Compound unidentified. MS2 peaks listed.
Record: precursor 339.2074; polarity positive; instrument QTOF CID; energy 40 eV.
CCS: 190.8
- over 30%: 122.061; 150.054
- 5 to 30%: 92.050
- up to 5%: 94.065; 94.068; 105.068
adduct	[M+H]+
neutral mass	338.1994
precursor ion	C21H27N2O2+
fragments	150.054 C8H8NO2+; 122.061 C7H8NO+; 105.068 C8H9+; 94.065 C6H8N+; 92.050 C6H6N+
formula	C21H26N2O2
rdbe	10
groups	amide, benzene ring, pyridine
smiles	C1CCCC1(CNC(=O)Cn1cccc(C)c1=O)c1cccc(C)c1
name	2-(3-methyl-2-oxo-1,2-dihydropyridin-1-yl)-N-{[1-(3-methylphenyl)cyclopentyl]methyl}acetamide
